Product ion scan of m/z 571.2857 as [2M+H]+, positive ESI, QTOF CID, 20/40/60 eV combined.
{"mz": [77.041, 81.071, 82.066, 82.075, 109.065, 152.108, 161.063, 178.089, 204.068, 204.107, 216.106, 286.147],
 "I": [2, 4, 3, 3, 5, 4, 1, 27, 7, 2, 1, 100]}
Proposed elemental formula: C14H23NO3S
Major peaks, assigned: 286.147 C14H24NO3S+, 204.068 C8H14NO3S+, 178.089 C7H16NO2S+, 109.065 C7H9O+, 81.071 C6H9+
Detected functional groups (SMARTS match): amide, sulfone, piperidine
What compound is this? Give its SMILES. CS(=O)(=O)CC1CCN(C(=O)C2CC2C2CC2)CC1
Name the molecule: 1-[(1R,2S)-[1,1'-bi(cyclopropane)]-2-carbonyl]-4-(methanesulfonylmethyl)piperidine
